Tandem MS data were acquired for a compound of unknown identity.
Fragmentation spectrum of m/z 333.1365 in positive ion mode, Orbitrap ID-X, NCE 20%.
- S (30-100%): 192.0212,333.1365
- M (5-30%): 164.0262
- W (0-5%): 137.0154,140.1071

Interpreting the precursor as [M+H]+ gives M = 333.1365 - 1.0073, i.e. 332.1292 Da.
Got 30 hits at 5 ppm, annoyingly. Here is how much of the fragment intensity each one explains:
C18H21ClN2O2 +0.2 ppm, 100%
C17H21N2O3P +0.7 ppm, 100%
C13H18F2N4O4 -1.2 ppm, 100%
C16H17FN4O3 +2.3 ppm, 94%
C18H21ClN2O2 and C17H21N2O3P tie on the fragments. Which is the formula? C18H21ClN2O2 (+0.2 ppm, RDBE 9).
Sub-formulas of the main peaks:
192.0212 C10H7ClNO+, loss of C8H15NO
164.0262 C9H7ClN+, loss of C9H15NO2
Assign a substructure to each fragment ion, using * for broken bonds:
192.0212 *Cc1coc(-c2ccc(Cl)cc2)n1
Confirmed: Clc1ccc(-c2nc(CN3CCOC4CCCCC43)co2)cc1 (C18H21ClN2O2).
